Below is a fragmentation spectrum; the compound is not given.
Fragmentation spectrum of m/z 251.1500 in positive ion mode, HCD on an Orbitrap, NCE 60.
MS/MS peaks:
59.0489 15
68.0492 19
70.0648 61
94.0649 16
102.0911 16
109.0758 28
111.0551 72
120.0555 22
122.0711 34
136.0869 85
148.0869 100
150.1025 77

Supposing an [M+H]+ ion, M works out to 251.1500 - 1.0073 = 250.1427 Da.
With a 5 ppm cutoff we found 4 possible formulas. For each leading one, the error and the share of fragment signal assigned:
C12H26OS2 +0.9 ppm, 3%
C12H18N4O2 -1.0 ppm, 100%
C7H19ClN8 +2.4 ppm, 15%
C11H22O6 +4.3 ppm, 3%
The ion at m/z 148.0869 discriminates the candidates: C12H18N4O2 gives C8H10N3+, while C7H19ClN8 offers no subformula.
In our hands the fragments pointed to C12H18N4O2: -1.0 ppm, RDBE 6.
Explaining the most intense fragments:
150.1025 C8H12N3+, loss of C4H7NO2
148.0869 C8H10N3+, loss of C4H9NO2
136.0869 C7H10N3+, loss of C5H9NO2
122.0711 C6H8N3+, loss of C6H11NO2
111.0551 C5H7N2O+, loss of C7H12N2O
109.0758 C6H9N2+, loss of C6H10N2O2
70.0648 C4H8N+, loss of C8H11N3O2
Output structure COCCN1CCN(c2nccc(C)n2)CC1=O, formula C12H18N4O2.
